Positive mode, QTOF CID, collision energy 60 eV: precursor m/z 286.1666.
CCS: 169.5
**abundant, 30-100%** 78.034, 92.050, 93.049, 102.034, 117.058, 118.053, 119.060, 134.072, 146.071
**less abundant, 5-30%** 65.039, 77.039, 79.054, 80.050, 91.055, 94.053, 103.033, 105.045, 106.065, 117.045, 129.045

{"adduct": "[M+H]+", "formula": "C15H19N5O", "groups": "amide, primary amine, pyridine, pyrrolidine, pyrazole", "smiles": "Cc1nn(CC(=O)N2CC3CCC3(N)C2)c2ncccc12"}
